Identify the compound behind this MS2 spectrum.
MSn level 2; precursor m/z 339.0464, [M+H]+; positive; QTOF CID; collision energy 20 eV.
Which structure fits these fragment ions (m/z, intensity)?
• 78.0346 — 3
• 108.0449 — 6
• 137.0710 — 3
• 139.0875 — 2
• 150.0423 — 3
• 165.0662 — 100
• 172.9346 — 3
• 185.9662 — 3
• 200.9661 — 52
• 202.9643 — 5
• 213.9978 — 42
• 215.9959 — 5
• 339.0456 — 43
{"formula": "C13H15BrN4O2", "rdbe": "8", "smiles": "c1(C(=O)N(C)c2ncccc2OC)c(Br)cnn1CC", "name": "4-bromo-1-ethyl-N-(3-methoxypyridin-2-yl)-N-methyl-1H-pyrazole-5-carboxamide"}
